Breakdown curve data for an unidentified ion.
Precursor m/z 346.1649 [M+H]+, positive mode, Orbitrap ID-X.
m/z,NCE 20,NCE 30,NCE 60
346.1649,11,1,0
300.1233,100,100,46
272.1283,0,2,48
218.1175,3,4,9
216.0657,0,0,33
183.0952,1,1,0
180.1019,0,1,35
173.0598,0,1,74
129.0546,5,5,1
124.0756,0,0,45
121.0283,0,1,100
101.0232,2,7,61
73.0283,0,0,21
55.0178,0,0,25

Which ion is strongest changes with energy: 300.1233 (C17H18NO4+) at the low end, 121.0283 (C7H5O2+) at the high end.
1. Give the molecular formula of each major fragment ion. 300.1233 C17H18NO4+; 272.1283 C16H18NO3+; 216.0657 C12H10NO3+; 180.1019 C10H14NO2+; 173.0598 C11H9O2+; 124.0756 C7H10NO+; 121.0283 C7H5O2+; 101.0232 C4H5O3+
2. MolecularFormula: C19H23NO5
3. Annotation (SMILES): CCOC(=O)CCC(=O)N1CCC2(CC1)CC(=O)c1ccccc1O2
